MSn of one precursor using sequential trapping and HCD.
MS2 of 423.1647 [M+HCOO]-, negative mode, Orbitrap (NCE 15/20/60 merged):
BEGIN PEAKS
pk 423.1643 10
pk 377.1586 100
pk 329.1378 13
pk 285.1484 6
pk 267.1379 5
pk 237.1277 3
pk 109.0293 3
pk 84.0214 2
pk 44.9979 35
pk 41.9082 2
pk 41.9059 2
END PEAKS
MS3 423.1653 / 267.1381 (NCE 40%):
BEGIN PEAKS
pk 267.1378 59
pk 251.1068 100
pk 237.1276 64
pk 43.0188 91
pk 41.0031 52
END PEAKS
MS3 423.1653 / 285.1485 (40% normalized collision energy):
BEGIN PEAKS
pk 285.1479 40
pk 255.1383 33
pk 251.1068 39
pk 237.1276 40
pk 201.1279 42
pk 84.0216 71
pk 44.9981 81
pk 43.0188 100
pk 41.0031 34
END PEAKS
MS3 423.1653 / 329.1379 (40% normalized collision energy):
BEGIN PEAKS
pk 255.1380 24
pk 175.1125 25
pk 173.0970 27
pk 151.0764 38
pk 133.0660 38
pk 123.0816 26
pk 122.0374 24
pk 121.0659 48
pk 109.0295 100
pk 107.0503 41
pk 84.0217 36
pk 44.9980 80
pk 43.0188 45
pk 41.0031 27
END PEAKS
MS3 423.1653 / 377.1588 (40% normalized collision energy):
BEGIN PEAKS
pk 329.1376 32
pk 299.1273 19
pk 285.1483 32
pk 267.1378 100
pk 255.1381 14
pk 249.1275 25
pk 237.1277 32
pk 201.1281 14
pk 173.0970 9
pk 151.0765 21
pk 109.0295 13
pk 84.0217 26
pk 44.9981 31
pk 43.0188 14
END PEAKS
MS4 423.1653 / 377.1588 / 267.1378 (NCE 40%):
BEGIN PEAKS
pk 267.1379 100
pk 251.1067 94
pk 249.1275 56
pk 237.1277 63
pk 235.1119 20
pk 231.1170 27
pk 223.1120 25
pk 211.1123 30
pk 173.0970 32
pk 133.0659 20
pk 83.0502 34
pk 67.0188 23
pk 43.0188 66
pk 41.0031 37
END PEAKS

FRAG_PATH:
C21H27O9-, minus C3H8O7 gives C18H19O2-
C21H27O9-, minus C3H6O6 gives C18H21O3-
C21H27O9-, minus C2H6O4 gives C19H21O5-
C21H27O9-, minus CH2O2 gives C20H25O7-, minus C2H6O5 gives C18H19O2-
1. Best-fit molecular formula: C20H26O7
2. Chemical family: Organoheterocyclic compounds > Lactones > Gamma butyrolactones
3. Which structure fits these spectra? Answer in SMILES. CC1CC2OCC3(O)CCC(O)C(C14CC(c1ccoc1)OC4=O)C23CO
4. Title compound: challenge-201
